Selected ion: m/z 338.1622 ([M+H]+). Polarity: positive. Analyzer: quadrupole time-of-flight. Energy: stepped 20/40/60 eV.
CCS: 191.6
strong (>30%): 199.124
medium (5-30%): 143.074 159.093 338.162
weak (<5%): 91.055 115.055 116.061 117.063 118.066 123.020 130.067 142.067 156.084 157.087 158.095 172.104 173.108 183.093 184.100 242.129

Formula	C18H19N5O2
Smiles	Cc1cc(C)n(-c2ccc(C(C)NC(=O)c3c[nH]c(=O)cn3)cc2)n1
Name	N-{1-[4-(3,5-dimethyl-1H-pyrazol-1-yl)phenyl]ethyl}-5-oxo-4,5-dihydropyrazine-2-carboxamide
